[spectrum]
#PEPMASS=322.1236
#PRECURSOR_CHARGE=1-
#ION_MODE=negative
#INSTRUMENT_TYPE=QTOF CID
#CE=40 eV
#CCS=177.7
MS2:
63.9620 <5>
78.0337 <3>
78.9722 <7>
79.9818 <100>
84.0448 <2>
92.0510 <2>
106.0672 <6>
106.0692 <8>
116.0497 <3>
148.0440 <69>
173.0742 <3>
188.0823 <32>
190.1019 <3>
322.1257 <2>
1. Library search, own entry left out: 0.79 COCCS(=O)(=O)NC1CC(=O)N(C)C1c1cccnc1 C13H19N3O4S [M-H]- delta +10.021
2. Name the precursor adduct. [M-H]-
3. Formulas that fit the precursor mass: C15H21N3O3S (+1.6 ppm), C18H17F4N (+3.6 ppm), C16H14FN7 (+4.3 ppm), C14H24Cl2FN3 (-7.0 ppm), C11H17N9OS (+9.9 ppm); 42 CHNOPSFCl formulas within 10 ppm
4. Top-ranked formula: C15H21N3O3S
5. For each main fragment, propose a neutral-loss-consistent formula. 188.0823 C10H10N3O-; 148.0440 C5H10NO2S-; 106.0692 C4H12NS-; 106.0672 C7H8N-; 79.9818 H2NO2S-; 78.9722 HNO2S-; 63.9620 O2S-
6. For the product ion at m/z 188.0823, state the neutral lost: C5H10O2S
7. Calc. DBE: 7
8. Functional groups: lactam; sulfonamide; pyridine
9. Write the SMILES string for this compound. CN1C(=O)CC(NS(=O)(=O)CCC2CC2)C1c1cccnc1
